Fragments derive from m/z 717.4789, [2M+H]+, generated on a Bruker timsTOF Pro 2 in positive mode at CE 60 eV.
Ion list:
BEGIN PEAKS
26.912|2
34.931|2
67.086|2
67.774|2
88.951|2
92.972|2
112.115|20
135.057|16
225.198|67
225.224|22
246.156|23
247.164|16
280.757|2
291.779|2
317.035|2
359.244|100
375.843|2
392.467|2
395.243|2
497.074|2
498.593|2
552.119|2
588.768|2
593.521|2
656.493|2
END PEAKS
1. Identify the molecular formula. C20H30N4O2
2. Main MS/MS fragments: 359.244 C20H31N4O2+; 225.198 C13H25N2O+; 135.057 C7H7N2O+
3. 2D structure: CC1(CC(=O)NC2CCN(C(=O)c3c[nH]c(C4CC4)n3)CC2(C)C)CC1
